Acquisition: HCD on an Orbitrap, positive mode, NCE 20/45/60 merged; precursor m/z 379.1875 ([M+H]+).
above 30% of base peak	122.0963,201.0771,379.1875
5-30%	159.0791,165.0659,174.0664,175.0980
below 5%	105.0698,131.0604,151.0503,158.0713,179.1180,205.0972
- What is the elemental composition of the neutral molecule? C20H22N6O2
- Rings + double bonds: 13
- Functional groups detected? amide, urea, benzene ring, pyridine, imidazole
- Annotation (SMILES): Cc1cccc(C)c1NC(=O)CNC(=O)NCc1ccnc(-n2ccnc2)c1
